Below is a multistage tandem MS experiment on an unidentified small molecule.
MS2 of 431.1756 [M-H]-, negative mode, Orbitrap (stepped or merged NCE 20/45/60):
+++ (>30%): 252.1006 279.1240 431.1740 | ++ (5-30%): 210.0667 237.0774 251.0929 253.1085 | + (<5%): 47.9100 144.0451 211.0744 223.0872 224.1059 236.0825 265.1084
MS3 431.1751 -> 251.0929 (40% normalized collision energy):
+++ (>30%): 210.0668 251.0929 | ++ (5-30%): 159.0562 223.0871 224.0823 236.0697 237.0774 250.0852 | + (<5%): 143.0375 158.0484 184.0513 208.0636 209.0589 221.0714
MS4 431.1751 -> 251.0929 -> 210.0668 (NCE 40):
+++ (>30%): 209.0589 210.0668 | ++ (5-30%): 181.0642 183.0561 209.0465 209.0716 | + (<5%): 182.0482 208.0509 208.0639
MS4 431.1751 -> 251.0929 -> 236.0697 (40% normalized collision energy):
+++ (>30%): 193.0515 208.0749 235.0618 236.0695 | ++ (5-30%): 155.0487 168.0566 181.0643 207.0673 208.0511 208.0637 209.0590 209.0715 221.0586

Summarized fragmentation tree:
C21H27N4O4S- -(C7H16O3S)-> C14H11N4O- -(C2H3N)-> C12H8N3O-
C21H27N4O4S- -(C7H16O3S)-> C14H11N4O- -(CH3)-> C13H8N4O-
{"formula": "C21H28N4O4S", "smiles": "COCCOc1cc2nccc(Nc3n[nH]c(C)c3C)c2cc1S(=O)(=O)C(C)(C)C", "name": "RIP2 kinase inhibitor 2"}
